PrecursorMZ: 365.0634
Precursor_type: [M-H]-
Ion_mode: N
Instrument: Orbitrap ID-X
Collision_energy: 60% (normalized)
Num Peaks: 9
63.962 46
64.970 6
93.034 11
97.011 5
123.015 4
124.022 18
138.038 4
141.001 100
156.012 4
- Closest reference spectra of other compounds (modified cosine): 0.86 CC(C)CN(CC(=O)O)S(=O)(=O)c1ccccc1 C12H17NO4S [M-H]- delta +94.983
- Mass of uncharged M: 366.0708
- MolecularFormula: C16H18N2O4S2
- Which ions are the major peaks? 141.001 C6H5O2S-; 138.038 C7H8NS-; 124.022 C6H6NS-; 64.970 HO2S-; 63.962 O2S-
- Output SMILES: O=C(O)C(c1ccsc1)N1CCN(S(=O)(=O)c2ccccc2)CC1
